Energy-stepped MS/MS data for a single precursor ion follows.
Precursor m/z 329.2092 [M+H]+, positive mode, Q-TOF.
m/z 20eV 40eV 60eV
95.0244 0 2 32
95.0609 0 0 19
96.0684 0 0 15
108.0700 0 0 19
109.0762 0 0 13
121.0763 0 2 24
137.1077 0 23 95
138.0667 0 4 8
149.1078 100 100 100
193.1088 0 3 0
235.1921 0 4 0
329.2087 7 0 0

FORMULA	C17H24N6O
SMILES	Cc1nc2n(c1CN1CCN(C(=O)c3cc[nH]n3)CC1)CCCC2
